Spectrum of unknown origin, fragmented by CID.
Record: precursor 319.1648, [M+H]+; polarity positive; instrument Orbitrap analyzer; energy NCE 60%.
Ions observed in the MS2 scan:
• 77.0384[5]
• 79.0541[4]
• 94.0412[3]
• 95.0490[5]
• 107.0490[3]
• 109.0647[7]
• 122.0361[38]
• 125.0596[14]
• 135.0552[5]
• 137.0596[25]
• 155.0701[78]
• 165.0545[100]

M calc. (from [M+H]+): 319.1648 - 1.0073 = 318.1575 Da
Formula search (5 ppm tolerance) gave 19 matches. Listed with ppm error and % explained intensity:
C15H24F2N2OS -0.7 ppm, 73%
C12H23ClN6O2 +1.3 ppm, 71%
C17H22N2O4 -1.4 ppm, 100%
C11H23N6O3P +1.9 ppm, 100%
C10H19FN8O3 +3.5 ppm, 100%
Tied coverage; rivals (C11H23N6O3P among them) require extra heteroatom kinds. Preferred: C17H22N2O4, -1.4 ppm, RDBE 8.
Consistent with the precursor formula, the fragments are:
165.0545 C9H9O3+, loss of C8H14N2O
137.0596 C8H9O2+, loss of C9H14N2O2
135.0552 C7H7N2O+, loss of C10H16O3
125.0596 C7H9O2+, loss of C10H14N2O2
122.0361 C7H6O2+, loss of C10H17N2O2
109.0647 C7H9O+, loss of C10H14N2O3
95.0490 C6H7O+, loss of C11H16N2O3
Bond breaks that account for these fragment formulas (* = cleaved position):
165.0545 *C(=O)c1cc(OC)cc(OC)c1
137.0596 *c1cc(OC)cc(OC)c1
95.0490 *CC(*)c1ccco1
Hence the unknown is COc1cc(OC)cc(C(=O)NCC(c2ccco2)N(C)C)c1, corresponding to C17H22N2O4.
